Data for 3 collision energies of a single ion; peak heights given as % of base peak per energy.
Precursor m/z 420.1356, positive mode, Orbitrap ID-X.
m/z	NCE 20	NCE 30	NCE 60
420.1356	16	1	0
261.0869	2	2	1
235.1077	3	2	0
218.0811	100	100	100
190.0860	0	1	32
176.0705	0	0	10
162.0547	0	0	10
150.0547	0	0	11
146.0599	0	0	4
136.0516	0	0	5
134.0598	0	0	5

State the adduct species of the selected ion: [M+H]+
MS2 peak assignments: 218.0811 C12H12NO3+; 190.0860 C11H12NO2+; 162.0547 C9H8NO2+; 150.0547 C8H8NO2+
Formula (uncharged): C20H19F2N3O5
Tentative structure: O=C(Nc1ccc(OC(F)F)cc1)NC1CC(=O)N(c2ccc3c(c2)OCCO3)C1
